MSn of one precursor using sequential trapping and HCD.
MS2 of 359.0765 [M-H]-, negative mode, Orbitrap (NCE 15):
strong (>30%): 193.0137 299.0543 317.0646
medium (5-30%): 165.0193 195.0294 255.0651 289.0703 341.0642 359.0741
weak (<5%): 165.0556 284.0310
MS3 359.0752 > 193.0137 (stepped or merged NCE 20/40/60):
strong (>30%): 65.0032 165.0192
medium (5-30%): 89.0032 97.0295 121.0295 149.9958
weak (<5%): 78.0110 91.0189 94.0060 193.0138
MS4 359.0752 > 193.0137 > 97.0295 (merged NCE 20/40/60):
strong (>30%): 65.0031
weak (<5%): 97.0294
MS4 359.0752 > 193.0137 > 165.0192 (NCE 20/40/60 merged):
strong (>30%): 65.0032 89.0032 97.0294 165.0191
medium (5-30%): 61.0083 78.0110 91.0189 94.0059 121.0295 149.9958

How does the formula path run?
C18H15O8- -(C9H10O3)-> C9H5O5- -(C4O3)-> C5H5O2-
C18H15O8- -(C9H10O3)-> C9H5O5- -(CO)-> C8H5O4-
Q: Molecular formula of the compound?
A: C18H16O8
Q: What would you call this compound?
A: 3-O-acetylpadmatin
Q: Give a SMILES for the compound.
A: COc1cc(O)c2c(c1)OC(c1ccc(O)c(O)c1)C(OC(C)=O)C2=O
